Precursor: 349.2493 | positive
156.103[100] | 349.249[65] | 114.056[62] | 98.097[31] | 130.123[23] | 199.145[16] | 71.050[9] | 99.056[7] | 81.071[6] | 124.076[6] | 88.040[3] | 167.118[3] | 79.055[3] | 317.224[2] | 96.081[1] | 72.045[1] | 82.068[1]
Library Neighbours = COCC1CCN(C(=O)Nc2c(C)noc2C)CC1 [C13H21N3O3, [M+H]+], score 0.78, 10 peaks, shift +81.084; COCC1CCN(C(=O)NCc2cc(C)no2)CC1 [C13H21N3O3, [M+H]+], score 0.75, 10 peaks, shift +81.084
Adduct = [M+H]+
Formula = C20H32N2O3
Fragments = 199.145 C10H19N2O2+; 156.103 C8H14NO2+; 130.123 C7H16NO+; 114.056 C5H8NO2+; 99.056 C4H7N2O+; 98.097 C6H12N+; 81.071 C6H9+; 71.050 C4H7O+
Smiles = O(CCNC(=O)N1CCC(OC)CC1C)c1ccc(C(C)(C)C)cc1
Instrument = Bruker timsTOF Pro 2
Collision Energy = stepped 20/40/60 eV
Ccs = 198.9
